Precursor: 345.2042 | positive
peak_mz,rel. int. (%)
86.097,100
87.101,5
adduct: [M+H]+
formula: C17H24N6O2
rdbe: 9
groups: amide, tertiary amine
smiles: n1c(C2(NC(=O)c3cnccn3)CCCC2)noc1CN(CC)CC
instrument: Bruker timsTOF Pro 2
collision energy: 60 eV
ccs: 183.7
